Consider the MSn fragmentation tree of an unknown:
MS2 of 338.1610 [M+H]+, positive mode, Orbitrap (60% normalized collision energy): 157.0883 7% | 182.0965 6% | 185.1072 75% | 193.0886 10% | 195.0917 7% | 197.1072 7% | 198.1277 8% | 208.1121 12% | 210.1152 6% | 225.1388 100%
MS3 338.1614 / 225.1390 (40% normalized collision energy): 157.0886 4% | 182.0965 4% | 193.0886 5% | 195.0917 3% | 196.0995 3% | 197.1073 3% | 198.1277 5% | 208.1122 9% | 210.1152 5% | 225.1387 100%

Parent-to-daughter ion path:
C18H20N5O2+, minus C3H3N3O2 gives C15H17N2+
Q: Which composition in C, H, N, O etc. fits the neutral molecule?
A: C18H19N5O2
Q: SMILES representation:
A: CCc1cc(N2CCC(n3cc(C(=O)O)nn3)C2)c2ccccc2n1
